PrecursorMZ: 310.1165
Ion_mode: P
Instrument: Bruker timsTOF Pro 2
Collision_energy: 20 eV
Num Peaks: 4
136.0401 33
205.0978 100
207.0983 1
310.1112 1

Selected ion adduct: [M+Na]+
Which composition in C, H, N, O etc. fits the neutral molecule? C15H17N3O3
Which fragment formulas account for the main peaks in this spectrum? 205.0978 C11H13N2O2+, 136.0401 C7H6NO2+
Annotation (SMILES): Cc1cc(CN(Cc2ccccc2[N+](=O)[O-])C2CC2)no1
Which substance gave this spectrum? N-[(5-methyl-1,2-oxazol-3-yl)methyl]-N-[(2-nitrophenyl)methyl]cyclopropanamine
